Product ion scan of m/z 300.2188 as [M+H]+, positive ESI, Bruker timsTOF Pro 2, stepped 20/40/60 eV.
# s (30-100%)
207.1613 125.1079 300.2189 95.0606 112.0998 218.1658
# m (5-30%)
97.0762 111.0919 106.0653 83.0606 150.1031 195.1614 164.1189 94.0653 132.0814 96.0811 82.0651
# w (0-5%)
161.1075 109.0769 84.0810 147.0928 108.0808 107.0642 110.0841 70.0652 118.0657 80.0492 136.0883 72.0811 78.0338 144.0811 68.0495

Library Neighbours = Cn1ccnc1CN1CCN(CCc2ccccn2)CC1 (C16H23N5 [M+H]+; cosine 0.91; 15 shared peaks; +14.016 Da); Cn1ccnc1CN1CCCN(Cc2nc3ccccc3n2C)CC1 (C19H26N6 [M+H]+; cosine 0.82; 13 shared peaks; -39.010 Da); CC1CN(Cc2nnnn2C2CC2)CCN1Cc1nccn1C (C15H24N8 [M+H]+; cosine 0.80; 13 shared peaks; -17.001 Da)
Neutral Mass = 299.2110
Formula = C17H25N5
Precursor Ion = C17H26N5+
Rdbe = 8
Groups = tertiary amine, pyridine, piperazine, imidazole
Smiles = CC1CN(CCc2ccccn2)CCN1Cc1nccn1C
Name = 2-methyl-1-[(1-methyl-1H-imidazol-2-yl)methyl]-4-[2-(pyridin-2-yl)ethyl]piperazine
